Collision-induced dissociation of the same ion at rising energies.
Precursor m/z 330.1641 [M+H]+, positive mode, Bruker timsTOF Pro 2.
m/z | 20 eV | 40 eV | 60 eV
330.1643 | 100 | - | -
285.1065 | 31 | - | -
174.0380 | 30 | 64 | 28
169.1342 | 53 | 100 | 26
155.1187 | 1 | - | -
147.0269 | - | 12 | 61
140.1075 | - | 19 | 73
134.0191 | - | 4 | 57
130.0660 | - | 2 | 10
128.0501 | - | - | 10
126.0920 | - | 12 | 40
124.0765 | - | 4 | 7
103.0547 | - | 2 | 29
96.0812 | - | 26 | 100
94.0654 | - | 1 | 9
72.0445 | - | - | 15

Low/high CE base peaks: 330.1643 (C18H24N3OS+) / 96.0812 (C6H10N+).
1. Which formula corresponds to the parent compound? C18H23N3OS
2. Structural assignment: CN(C)C(=O)C1CCN(Cc2ncc(-c3ccccc3)s2)CC1
